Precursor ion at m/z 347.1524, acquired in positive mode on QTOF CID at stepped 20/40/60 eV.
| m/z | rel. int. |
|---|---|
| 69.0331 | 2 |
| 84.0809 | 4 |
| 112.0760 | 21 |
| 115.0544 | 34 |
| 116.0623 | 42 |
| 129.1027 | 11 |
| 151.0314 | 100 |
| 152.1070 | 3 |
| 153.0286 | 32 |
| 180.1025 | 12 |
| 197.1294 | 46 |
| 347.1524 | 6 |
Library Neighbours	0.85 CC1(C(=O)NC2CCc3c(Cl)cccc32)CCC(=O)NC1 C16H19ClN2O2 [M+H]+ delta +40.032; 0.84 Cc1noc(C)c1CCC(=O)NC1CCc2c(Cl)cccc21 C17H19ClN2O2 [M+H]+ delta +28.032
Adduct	[M+H]+
Formula	C19H23ClN2O2
Fragments	197.1294 C10H17N2O2+, 180.1025 C10H14NO2+, 151.0314 C9H8Cl+, 129.1027 C6H13N2O+, 116.0623 C9H8+, 115.0544 C9H7+, 112.0760 C6H10NO+, 84.0809 C5H10N+
Diagnostic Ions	84.0809 = tetrahydropyridinium (piperidine type)
Smiles	c1(Cl)ccc2c(c1)CCC2NC(=O)C1CCN(C(=O)C2CC2)CC1
